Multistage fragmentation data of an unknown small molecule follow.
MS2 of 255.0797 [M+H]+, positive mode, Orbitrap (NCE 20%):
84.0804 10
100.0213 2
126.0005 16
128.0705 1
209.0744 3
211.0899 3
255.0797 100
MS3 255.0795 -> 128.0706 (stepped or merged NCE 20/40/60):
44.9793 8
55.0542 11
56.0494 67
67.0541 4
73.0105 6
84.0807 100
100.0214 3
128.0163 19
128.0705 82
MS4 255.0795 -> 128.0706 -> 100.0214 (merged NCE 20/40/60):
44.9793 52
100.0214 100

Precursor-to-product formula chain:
C11H15N2O3S+ -(C5H5NOS)-> C6H10NO2+
- Provide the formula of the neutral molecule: C11H14N2O3S
- 2D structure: Cc1ncsc1C(=O)N1CCCCC1C(=O)O
